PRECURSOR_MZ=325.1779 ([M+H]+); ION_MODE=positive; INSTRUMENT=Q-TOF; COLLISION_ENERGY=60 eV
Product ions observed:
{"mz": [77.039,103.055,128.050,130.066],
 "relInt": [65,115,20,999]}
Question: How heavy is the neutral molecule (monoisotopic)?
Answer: 324.1699
Question: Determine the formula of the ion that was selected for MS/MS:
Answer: C17H21N6O+
Question: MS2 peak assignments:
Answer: 130.066 C9H8N+; 77.039 C6H5+
Question: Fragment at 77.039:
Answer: C6H5+
Question: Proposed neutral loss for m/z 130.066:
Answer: C8H13N5O
Question: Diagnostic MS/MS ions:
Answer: 77.039 = phenyl
Question: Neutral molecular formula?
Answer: C17H20N6O
Question: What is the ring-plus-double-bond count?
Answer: 11
Question: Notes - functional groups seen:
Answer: amide, tertiary amine, benzene ring, indole, piperidine
Question: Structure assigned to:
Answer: 1-{1-[(1H-indol-4-yl)methyl]piperidin-3-yl}-1H-1,2,4-triazole-3-carboxamide
Question: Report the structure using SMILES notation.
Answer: O=C(N)c1ncn(C2CCCN(Cc3cccc4[nH]ccc34)C2)n1
